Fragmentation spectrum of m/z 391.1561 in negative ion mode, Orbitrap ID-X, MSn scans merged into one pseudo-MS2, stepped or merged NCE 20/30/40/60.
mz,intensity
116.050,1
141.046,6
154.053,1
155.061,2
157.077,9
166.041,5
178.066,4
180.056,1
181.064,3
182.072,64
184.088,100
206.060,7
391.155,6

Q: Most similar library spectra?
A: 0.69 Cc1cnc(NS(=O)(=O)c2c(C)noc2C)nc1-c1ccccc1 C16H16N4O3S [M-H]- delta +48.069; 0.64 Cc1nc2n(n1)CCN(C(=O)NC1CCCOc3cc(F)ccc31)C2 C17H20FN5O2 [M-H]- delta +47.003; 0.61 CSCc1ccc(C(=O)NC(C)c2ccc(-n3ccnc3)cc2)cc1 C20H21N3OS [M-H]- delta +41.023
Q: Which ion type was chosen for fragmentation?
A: [M-H]-
Q: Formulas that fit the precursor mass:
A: C25H20N4O (-0.9 ppm), C14H31ClF2N4S2 (-3.3 ppm), C15H29N4O4PS (-3.4 ppm); 57 CHNOPSFCl formulas within 5 ppm
Q: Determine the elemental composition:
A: C25H20N4O
Q: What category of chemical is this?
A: Fluorenes
Q: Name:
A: TrkA-IN-1
Q: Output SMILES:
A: c1cccc2c1C(NC(=O)Nc1cnc(C)nc1-c1ccccc1)c1ccccc1-2
